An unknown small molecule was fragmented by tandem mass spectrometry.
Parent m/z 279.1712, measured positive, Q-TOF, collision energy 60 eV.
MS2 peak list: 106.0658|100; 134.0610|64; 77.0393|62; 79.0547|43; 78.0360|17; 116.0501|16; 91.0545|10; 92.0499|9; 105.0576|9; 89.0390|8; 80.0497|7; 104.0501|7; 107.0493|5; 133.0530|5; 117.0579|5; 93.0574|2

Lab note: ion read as [M+H]+, so M = 279.1712 - 1.0073 = 278.1639 Da.
There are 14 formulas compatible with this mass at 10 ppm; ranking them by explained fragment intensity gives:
C15H22N2O3 +3.2 ppm, 94%
C13H19FN6 -5.7 ppm, 76%
C9H23N6O2P +6.9 ppm, 30%
C8H19FN8O2 +8.7 ppm, 20%
In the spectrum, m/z 134.0610 is attributed to C8H8NO+ from C15H22N2O3, which C13H19FN6 cannot reproduce.
Best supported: C15H22N2O3, mass error +3.2 ppm, RDBE 6.
Formulas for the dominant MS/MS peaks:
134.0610 C8H8NO+, loss of C7H15NO2
116.0501 C8H6N+, loss of C7H17NO3
106.0658 C7H8N+, loss of C8H15NO3
91.0545 C7H7+, loss of C8H16N2O3; benzyl/tropylium
79.0547 C6H7+, loss of C9H16N2O3
78.0360 C5H4N+, loss of C10H19NO3
77.0393 C6H5+, loss of C9H18N2O3; phenyl
The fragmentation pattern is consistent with COCC1CC(OC)CN1Cc1cccc(C(N)=O)c1, formula C15H22N2O3.
